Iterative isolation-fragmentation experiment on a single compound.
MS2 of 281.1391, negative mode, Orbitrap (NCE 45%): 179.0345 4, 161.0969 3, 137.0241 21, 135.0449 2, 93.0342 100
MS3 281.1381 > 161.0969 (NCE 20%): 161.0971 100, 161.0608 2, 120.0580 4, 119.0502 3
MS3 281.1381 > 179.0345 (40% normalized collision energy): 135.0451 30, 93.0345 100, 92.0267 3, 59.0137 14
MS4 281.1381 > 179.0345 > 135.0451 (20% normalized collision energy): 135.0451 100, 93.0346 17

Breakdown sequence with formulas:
C15H21O5- -(C4H8O4)-> C11H13O-
C15H21O5- -(C6H14O)-> C9H7O4- -(CO2)-> C8H7O2-
{"adduct": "[M-H]-", "formula": "C15H22O5", "class": "Prenol lipids / Sesquiterpenoids", "np_class": "Terpenoids > Sesquiterpenoids > Bisabolane sesquiterpenoids", "name": "Hydroxysydonic acid", "smiles": "CC(C)(O)CCCC(C)(O)c1ccc(C(=O)O)cc1O", "main_genus": "Aspergillus"}
